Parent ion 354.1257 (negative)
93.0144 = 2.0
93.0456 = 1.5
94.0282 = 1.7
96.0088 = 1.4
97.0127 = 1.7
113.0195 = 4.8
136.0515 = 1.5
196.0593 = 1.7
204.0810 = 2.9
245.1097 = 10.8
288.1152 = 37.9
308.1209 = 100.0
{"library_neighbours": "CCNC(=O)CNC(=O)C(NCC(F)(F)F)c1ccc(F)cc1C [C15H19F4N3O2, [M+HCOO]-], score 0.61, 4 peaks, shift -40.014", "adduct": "[M+HCOO]-", "candidate_formulas": "C18H16FN3O (-0.8 ppm), C21H15N3 (+2.9 ppm), C15H17F2N3O2 (-4.5 ppm), C8H17F2N9S (-6.7 ppm), C8H20ClN9S (+7.8 ppm); 34 CHNOPSFCl formulas within 10 ppm", "formula": "C15H17F2N3O2", "neutral_losses": "CH2O2 (formic acid from the adduct) to 308.1209", "smiles": "CCC(NC(=O)NCc1cc(C)no1)c1cc(F)ccc1F", "instrument": "Bruker timsTOF Pro 2", "collision_energy": "20 eV", "ccs": "182.6"}
